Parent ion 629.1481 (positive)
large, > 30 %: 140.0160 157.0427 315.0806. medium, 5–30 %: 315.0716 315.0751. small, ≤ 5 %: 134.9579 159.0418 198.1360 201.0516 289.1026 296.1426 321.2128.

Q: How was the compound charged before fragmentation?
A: [2M+H]+
Q: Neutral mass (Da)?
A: 314.0701
Q: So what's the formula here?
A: C14H13F3N2OS
Q: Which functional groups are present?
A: amide; secondary amine; benzene ring; thiophene; aryl fluoride
Q: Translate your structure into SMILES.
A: CC(NCc1cc(C(N)=O)cs1)c1cc(F)c(F)c(F)c1
Q: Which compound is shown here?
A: 5-({[1-(3,4,5-trifluorophenyl)ethyl]amino}methyl)thiophene-3-carboxamide
Q: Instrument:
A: Bruker timsTOF Pro 2
Q: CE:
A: 20/40/60 eV combined
Q: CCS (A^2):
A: 237.3
